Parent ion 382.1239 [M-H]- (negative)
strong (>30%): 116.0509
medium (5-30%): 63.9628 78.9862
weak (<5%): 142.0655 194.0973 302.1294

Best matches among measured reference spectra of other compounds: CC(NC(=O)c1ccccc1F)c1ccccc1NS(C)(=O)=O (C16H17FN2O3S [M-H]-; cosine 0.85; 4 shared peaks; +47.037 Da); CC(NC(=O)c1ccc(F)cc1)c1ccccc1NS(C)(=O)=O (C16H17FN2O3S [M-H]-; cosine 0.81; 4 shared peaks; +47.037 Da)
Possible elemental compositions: C20H21N3O3S (+2.1 ppm), C18H23FNO5P (+3.6 ppm), C16H23ClN5O2P (+8.8 ppm), C10H16F3N9O4 (+9.0 ppm); 112 CHNOPSFCl formulas within 10 ppm
Anyone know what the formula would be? C20H21N3O3S
Identify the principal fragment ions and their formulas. 116.0509 C8H6N-, 78.9862 CH3O2S-, 63.9628 O2S-
Neutral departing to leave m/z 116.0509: C12H14N2O3S
State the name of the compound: N-{[4-(methanesulfonylmethyl)phenyl]methyl}-5-methyl-1-phenyl-1H-pyrazole-3-carboxamide
Structure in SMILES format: Cc1cc(C(=O)NCc2ccc(CS(C)(=O)=O)cc2)nn1-c1ccccc1
Instrument: Bruker timsTOF Pro 2
Collision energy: 40 eV
Collision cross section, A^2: 198.9
